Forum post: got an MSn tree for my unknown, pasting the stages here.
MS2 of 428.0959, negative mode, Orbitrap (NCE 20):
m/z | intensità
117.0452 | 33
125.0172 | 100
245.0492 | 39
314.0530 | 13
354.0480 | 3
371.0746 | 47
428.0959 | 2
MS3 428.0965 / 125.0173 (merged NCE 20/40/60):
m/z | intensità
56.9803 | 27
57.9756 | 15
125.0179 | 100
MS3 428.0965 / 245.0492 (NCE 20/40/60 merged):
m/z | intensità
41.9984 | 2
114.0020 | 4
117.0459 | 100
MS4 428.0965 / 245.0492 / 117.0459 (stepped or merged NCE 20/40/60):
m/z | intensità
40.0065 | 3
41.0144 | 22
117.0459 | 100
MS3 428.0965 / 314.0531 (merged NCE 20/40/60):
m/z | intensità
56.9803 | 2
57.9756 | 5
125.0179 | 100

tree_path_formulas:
C18H18N7O2S2-, minus C13H13N5O2S gives C5H5N2S-
C18H18N7O2S2-, minus C7H9N3OS gives C11H9N4OS-
C18H18N7O2S2-, minus C4H6N2O2 gives C14H12N5S2-
So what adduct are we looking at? [M-H]-. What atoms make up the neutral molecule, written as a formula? C18H19N7O2S2. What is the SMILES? CNC(=O)NC(=O)CSc1nnc(CSc2ccc(C)nn2)n1-c1ccccc1.
